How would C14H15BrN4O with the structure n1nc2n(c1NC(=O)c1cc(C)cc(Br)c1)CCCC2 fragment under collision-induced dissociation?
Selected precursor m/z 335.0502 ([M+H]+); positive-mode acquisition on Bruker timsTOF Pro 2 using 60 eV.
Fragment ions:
peak_mz, abundance (%)
89.039, 26
90.047, 51
168.965, 100
196.960, 21
